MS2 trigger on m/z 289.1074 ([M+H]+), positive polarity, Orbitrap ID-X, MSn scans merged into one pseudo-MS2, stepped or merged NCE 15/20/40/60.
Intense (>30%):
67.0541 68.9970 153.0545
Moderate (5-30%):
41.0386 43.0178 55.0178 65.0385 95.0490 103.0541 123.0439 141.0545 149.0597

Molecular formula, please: C16H16O5. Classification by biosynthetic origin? Shikimates and Phenylpropanoids > Flavonoids. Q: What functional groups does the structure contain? ketone; phenol; methoxy; benzene ring. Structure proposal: COc1cc(O)cc(O)c1CCC(=O)c1ccc(O)cc1. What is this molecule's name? Loureirin D. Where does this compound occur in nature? Dracaena cochinchinensis.
